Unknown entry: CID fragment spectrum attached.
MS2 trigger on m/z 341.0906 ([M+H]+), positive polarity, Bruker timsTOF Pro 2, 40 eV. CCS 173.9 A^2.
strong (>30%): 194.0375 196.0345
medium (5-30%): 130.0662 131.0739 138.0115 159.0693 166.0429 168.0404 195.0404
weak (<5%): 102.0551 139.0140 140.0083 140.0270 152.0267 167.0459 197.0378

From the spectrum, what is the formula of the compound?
C15H17ClN2O5
Structure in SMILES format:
COC(C)(C(=O)O)C(=O)NC1CC(=O)N(c2ccccc2Cl)C1
Substance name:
2-{[1-(2-chlorophenyl)-5-oxopyrrolidin-3-yl]carbamoyl}-2-methoxy-2-methylacetic acid
